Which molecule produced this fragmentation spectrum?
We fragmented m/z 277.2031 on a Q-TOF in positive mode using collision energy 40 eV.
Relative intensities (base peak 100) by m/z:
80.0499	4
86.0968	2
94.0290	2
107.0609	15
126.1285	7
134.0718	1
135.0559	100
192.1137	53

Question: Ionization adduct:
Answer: [M+H]+
Question: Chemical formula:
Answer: C15H24N4O
Question: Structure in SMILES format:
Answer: Cc1ncc(C(=O)NC(C)CN2CCCCC2)c(C)n1
